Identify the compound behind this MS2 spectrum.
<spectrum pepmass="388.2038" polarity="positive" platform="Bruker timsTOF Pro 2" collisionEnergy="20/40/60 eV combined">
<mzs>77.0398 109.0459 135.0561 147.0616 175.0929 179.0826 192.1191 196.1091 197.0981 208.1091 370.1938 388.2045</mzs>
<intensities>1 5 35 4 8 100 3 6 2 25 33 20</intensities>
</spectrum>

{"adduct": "[M+H]+", "formula": "C21H26FN3O3", "smiles": "CC1Cc2c(C(=O)N3CCC(O)(Cc4cccc(F)c4)CC3)n[nH]c2C(C)O1"}
